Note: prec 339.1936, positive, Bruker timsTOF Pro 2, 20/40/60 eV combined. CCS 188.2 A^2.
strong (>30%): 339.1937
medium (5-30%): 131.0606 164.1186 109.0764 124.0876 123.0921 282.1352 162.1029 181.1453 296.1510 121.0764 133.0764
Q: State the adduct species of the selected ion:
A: [M+H]+
Q: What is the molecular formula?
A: C18H22N6O
Q: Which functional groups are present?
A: amide; tertiary amine; benzene ring; pyrrolidine; imidazole; pyrazole
Q: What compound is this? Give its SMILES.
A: CN1CC(NC(=O)Cc2ccc3[nH]ncc3c2)C(c2cncn2C)C1
